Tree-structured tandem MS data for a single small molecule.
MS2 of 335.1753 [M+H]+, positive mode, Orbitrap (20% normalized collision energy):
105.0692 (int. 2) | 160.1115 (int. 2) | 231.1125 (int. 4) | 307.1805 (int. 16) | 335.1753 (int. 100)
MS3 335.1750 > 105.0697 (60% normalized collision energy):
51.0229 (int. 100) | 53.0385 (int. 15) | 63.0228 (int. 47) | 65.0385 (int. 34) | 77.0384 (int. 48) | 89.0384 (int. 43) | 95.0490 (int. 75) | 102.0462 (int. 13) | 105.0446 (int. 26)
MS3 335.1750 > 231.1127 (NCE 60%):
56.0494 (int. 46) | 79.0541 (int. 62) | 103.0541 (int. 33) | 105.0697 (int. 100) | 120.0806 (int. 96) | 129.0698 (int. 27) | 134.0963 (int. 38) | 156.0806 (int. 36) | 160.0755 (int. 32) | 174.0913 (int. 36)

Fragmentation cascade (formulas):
C21H23N2O2+ -(C13H14N2O2)-> C8H9+
C21H23N2O2+ -(C8H8)-> C13H15N2O2+
So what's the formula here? C21H22N2O2
Give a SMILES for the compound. C1c2ccccc2CCN1C1CC(=O)N(c2ccc(C)c(C)c2)C1=O
Which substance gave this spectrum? 3-(3,4-dihydroisoquinolin-2(1H)-yl)-1-(3,4-dimethylphenyl)pyrrolidine-2,5-dione
